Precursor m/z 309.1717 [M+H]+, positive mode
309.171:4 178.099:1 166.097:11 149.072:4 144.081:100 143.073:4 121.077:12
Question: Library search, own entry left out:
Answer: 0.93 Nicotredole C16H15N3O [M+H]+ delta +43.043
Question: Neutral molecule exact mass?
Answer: 308.1637
Question: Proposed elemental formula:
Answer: C18H20N4O
Question: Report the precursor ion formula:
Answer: C18H21N4O+
Question: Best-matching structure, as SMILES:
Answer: Cc1cc2cc(CNC(=O)C3CCn4cncc4C3)ccc2[nH]1
Question: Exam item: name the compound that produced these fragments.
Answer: N-[(2-methyl-1H-indol-5-yl)methyl]-5H,6H,7H,8H-imidazo[1,5-a]pyridine-7-carboxamide
Question: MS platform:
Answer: Bruker timsTOF Pro 2
Question: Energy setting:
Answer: 40 eV
Question: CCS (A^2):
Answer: 174.4
